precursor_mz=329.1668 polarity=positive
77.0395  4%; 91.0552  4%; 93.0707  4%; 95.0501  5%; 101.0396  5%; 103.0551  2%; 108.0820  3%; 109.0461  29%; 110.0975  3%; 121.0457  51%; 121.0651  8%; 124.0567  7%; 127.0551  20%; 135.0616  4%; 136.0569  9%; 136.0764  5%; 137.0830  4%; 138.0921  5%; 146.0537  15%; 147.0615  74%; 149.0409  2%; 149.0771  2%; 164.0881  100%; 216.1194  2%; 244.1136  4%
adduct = [M+H]+
formula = C19H21FN2O2
fragments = 164.0881 C10H11FN+, 147.0615 C10H8F+, 146.0537 C10H7F+, 121.0457 C8H6F+, 109.0461 C7H6F+
name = N-cyclopropyl-2-(4-fluorophenyl)-2-{4H,5H,6H,7H,8H-furo[3,2-c]azepin-5-yl}acetamide
smiles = O=C(NC1CC1)C(c1ccc(F)cc1)N1CCCc2occc2C1
instrument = Bruker timsTOF Pro 2
collision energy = 40 eV
ccs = 176.6
